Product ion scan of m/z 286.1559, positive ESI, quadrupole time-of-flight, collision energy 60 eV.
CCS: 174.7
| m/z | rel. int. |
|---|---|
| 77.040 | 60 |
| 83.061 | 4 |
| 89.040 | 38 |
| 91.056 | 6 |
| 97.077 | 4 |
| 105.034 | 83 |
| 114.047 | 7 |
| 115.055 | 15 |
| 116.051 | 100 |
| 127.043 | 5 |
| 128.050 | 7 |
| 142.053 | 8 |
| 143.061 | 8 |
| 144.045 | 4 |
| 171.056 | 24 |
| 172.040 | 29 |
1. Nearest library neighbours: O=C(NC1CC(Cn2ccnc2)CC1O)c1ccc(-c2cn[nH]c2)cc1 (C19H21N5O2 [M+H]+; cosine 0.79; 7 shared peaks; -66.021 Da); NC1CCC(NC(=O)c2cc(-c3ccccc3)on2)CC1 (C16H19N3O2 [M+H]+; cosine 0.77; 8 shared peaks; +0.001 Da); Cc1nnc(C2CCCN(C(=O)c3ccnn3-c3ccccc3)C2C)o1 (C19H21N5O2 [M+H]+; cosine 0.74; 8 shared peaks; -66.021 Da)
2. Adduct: [M+H]+
3. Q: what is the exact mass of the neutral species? 285.1477
4. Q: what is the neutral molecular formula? C16H19N3O2
5. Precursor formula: C16H20N3O2+
6. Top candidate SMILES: CCN1CCN(C(=O)c2cc(-c3ccccc3)on2)CC1
